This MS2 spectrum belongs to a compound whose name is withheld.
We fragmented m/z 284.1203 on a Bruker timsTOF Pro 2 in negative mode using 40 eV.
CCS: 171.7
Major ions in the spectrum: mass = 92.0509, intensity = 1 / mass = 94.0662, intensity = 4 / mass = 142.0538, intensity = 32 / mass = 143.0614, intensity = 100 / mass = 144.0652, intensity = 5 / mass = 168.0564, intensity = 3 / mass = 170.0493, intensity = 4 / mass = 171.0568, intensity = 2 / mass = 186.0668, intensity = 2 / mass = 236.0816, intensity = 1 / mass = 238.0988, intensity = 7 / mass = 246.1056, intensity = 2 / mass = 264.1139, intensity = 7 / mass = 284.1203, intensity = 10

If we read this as [M-H]-, the neutral should be 284.1203 + 1.0073 = 285.1276 Da.
10 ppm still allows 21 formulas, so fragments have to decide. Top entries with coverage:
C16H16FN3O -0.6 ppm, 97%
C13H17F2N3O2 -4.6 ppm, 92%
C9H13F2N9 +4.8 ppm, 94%
The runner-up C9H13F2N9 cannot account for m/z 170.0493, which C16H16FN3O explains as C10H6N2O-.
With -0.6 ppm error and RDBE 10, C16H16FN3O fits the fragments better than the alternatives.
My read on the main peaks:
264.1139 C16H14N3O-, loss of hydrogen fluoride (FH)
238.0988 C14H12N3O-, loss of C2H3F
143.0614 C9H7N2-, loss of C7H8FNO
142.0538 C9H6N2-, loss of C7H9FNO
94.0662 C6H8N-, loss of C10H7FN2O
Substructure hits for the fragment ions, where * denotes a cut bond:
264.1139 *CC1C2CN(C(=O)c3c[nH]c(-c4ccccc4)n3)CC12
238.0988 *C1CN(C(=O)c2c[nH]c(-c3ccccc3)n2)CC1*
143.0614 *c1c[nH]c(-c2ccccc2)n1
142.0538 *c1c[nH]c(-c2ccccc2)n1
Final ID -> O=C(c1c[nH]c(-c2ccccc2)n1)N1CC2C(CF)C2C1 | C16H16FN3O
